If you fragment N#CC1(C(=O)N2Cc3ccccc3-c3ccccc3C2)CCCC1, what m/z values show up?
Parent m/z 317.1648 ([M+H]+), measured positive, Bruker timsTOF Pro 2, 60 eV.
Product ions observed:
178.0780  100 <C14H10+> | 152.0623  22 <C12H8+> | 165.0701  21 <C13H9+> | 167.0855  8 <C13H11+> | 177.0699  5 <C14H9+> | 79.0546  4 <C6H7+> | 81.0702  4 <C6H9+> | 151.0549  3 <C12H7+> | 176.0624  3 <C14H8+> | 94.0654  3 <C6H8N+> | 67.0546  3 <C5H7+>
Collision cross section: 176.5
